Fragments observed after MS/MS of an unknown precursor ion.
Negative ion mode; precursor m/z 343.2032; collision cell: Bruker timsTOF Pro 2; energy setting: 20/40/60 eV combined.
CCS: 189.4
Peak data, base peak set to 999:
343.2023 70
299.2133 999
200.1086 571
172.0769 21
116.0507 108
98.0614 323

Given [M-H]-, one obtains M = 343.2032 + 1.0073 = 344.2105 Da.
There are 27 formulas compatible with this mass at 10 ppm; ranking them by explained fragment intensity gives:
C20H28N2O3 +1.4 ppm, 100%
C10H26F2N8O3 +2.6 ppm, 95%
C11H30FN6O3P +1.1 ppm, 94%
Fragment-based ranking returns C20H28N2O3; error = +1.4 ppm, RDBE = 8.
Working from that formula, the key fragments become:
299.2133 C19H27N2O-, loss of carbon dioxide (CO2)
200.1086 C13H14NO-, loss of C7H13NO2
116.0507 C8H6N-, loss of C12H21NO3
98.0614 C5H8NO-, loss of C15H19NO2
Cleavage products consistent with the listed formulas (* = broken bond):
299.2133 *C1(C(=O)NCc2ccccc2CN2CCCCC2C)CCC1
200.1086 *Cc1ccccc1CNC(=O)C1(*)CCC1
116.0507 *Cc1ccccc1CN*
98.0614 *NC(=O)C1(*)CCC1
Formula C20H28N2O3 - structure c1ccc(CNC(=O)C2(C(=O)O)CCC2)c(CN2CCCCC2C)c1.
